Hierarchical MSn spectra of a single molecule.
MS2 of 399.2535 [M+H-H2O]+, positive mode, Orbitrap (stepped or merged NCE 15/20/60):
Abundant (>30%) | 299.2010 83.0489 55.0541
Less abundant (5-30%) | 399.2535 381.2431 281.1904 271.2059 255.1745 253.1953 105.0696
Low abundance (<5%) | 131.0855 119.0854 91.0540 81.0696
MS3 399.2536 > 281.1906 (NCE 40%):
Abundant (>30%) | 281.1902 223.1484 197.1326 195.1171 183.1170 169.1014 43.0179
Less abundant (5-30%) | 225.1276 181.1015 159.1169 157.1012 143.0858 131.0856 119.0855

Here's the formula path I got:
C25H35O4+ -(C5H10O3)-> C20H25O+
What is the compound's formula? C25H36O5
Identify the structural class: Lipids and lipid-like molecules > Prenol lipids > Diterpenoids
Candidate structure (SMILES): CC(C)=CCCC1(C)C=CC(OC(=O)C=C(C)C)C(C)(O)C=CC(=O)C(CO)=CC1
Name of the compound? vibsanin B
